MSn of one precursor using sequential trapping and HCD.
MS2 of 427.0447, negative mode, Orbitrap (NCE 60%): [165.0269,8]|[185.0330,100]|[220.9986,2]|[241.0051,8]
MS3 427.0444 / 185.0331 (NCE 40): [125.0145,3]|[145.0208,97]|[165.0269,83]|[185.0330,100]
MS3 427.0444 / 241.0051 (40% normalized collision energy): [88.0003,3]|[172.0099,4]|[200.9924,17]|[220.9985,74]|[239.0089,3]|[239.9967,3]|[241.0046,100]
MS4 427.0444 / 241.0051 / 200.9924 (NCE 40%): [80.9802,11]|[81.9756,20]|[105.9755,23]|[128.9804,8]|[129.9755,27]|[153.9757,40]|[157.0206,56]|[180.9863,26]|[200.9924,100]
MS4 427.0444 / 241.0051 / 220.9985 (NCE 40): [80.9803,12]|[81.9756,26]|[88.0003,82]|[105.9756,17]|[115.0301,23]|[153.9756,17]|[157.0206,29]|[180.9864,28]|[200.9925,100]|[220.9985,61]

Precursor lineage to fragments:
C18H9F6N4S-, minus C10H5F3N2S gives C8H4F3N2-
C18H9F6N4S-, minus C8H5F3N2 gives C10H4F3N2S-, minus F2H2 gives C10H2FN2S-
C18H9F6N4S-, minus C8H5F3N2 gives C10H4F3N2S-, minus FH gives C10H3F2N2S-
Adduct	[M-H]-
Formula	C18H10F6N4S
Smiles	c1(Nc2ccc(C(F)(F)F)cc2)nc(-c2c(C(F)(F)F)nc3ccccn23)cs1
Name	Antitumor Compound 1
